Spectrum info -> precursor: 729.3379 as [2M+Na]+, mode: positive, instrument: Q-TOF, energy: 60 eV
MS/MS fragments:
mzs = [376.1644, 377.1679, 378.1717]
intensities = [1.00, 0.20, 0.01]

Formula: C20H23N3O3
